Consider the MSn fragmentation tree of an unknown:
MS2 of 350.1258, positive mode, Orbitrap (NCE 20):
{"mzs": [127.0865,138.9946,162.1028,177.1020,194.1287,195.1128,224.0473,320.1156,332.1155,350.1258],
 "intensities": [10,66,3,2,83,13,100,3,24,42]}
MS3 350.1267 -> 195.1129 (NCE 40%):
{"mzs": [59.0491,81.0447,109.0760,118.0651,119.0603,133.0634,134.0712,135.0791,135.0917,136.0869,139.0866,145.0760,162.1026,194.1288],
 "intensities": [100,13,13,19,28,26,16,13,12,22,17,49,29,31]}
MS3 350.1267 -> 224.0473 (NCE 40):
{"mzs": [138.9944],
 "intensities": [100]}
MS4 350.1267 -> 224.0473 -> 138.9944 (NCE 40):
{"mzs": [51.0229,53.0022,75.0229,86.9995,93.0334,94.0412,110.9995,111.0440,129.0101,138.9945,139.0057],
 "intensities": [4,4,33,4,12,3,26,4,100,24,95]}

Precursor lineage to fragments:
C17H21ClN3O3+ -(C7H6ClNO)-> C10H15N2O2+
C17H21ClN3O3+ -(C6H10N2O)-> C11H11ClNO2+ -(C4H7NO)-> C7H4ClO+
ADDUCT	[M+H]+
FORMULA	C17H20ClN3O3
SMILES	COCCn1cc(C2OCCC2NC(=O)c2ccc(Cl)cc2)cn1
